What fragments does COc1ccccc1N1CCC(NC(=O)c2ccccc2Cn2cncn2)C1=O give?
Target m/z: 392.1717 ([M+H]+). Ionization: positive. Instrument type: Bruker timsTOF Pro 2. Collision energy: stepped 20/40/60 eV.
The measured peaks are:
[
323.1399 ; intensité 100
186.0672 ; intensité 61
392.1725 ; intensité 49
136.0767 ; intensité 38
160.0766 ; intensité 34
121.0532 ; intensité 15
159.0567 ; intensité 15
162.0925 ; intensité 13
120.0454 ; intensité 10
130.0662 ; intensité 6
190.0873 ; intensité 5
147.0691 ; intensité 5
132.0458 ; intensité 4
134.0615 ; intensité 3
133.0658 ; intensité 3
116.0509 ; intensité 3
]
Ion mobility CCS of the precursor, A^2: 188.2
